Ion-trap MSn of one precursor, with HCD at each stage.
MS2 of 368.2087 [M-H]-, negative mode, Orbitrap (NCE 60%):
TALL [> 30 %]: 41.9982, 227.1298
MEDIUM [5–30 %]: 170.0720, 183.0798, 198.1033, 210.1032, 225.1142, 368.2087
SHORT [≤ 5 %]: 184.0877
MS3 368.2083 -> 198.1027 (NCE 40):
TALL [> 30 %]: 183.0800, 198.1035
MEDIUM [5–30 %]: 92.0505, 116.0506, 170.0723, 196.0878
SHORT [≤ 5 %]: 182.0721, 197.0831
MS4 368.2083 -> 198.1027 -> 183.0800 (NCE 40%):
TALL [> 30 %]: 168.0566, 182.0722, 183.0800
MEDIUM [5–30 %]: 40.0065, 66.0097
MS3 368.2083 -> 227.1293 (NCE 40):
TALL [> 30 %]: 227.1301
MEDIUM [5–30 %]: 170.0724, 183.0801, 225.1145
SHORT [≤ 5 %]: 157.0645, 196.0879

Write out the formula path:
C20H26N5O2- -(C8H14N2O2)-> C12H12N3- -(CH3)-> C11H9N3-
C20H26N5O2- -(C7H11NO2)-> C13H15N4-
Determine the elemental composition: C20H27N5O2
Structure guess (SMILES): CN(C(=O)N1CCC(c2nc(-c3ccccc3)n[nH]2)CC1)C1CCOCC1
Name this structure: N-methyl-N-(oxan-4-yl)-4-(3-phenyl-1H-1,2,4-triazol-5-yl)piperidine-1-carboxamide
